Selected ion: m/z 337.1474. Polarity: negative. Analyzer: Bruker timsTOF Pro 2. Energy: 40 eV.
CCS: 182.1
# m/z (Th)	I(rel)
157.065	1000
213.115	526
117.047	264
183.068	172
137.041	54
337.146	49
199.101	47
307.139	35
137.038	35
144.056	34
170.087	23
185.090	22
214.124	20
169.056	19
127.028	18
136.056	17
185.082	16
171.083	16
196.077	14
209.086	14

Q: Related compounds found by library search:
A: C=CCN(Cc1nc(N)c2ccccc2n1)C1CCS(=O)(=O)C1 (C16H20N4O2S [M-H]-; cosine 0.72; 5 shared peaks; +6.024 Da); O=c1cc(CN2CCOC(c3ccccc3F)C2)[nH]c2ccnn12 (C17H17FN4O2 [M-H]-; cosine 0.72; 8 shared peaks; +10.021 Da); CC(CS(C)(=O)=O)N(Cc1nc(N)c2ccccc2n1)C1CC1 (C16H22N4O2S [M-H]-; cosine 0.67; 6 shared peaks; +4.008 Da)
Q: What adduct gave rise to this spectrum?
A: [M-H]-
Q: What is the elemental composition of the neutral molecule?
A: C19H19FN4O
Q: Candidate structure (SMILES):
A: Nc1nc(CN2CCOC(c3ccc(F)cc3)C2)nc2ccccc12
